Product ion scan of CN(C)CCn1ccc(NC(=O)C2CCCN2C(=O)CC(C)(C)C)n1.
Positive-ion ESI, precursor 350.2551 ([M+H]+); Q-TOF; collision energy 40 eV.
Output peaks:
Intense: 70.0653 / 72.0808. Moderate: 99.0807 / 155.1293 / 168.1392. Faint: 252.1816.
CCS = 190.1
